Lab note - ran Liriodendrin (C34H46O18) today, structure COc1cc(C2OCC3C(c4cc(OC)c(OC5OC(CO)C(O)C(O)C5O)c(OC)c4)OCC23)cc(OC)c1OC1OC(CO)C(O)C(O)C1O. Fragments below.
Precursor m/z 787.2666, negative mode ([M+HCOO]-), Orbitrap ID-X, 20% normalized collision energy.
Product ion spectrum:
'161.0445' '3', '417.1555' '100' (C22H25O8-), '579.2089' '7' (C28H35O13-)
